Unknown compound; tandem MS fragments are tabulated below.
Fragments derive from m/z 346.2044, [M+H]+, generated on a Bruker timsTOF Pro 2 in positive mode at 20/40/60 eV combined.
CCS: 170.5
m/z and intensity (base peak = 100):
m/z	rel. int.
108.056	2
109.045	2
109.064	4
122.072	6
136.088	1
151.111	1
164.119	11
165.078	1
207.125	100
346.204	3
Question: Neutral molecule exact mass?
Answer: 345.1965
Question: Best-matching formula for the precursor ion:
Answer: C18H25FN5O+
Question: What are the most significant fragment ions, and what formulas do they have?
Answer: 207.125 C10H15N4O+; 122.072 C6H8N3+
Question: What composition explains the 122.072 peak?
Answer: C6H8N3+
Question: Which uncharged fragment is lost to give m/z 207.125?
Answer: C8H10FN
Question: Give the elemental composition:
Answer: C18H24FN5O
Question: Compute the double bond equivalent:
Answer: 9
Question: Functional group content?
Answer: urea, benzene ring, aryl fluoride
Question: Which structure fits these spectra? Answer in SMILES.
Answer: CN(Cc1ccc(F)cc1)C(=O)NCCc1nnc2n1CCCCC2
